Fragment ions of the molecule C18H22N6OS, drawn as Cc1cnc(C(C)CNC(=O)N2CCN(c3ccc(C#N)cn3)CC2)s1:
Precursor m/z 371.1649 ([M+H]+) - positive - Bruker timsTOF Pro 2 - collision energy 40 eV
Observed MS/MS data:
strong (>30%): 140.0537 [C7H10NS+] 183.0594 [C8H11N2OS+]
medium (5-30%): 127.0460 [C6H9NS+] 146.0721 [C8H8N3+]
weak (<5%): 112.0222 [C5H6NS+] 189.1144 [C10H13N4+]
CCS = 181.8
